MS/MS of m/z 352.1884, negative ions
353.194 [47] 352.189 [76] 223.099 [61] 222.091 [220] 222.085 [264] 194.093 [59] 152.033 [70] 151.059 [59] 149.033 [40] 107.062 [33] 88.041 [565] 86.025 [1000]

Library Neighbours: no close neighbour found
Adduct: [M-H]-
Formula: C17H27N3O5
Smiles: c1c(C(CC)CC)noc1C(=O)N1CCOC(CN(C)CC(=O)O)C1
Instrument: Bruker timsTOF Pro 2
Collision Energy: 40 eV
Ccs: 184.0
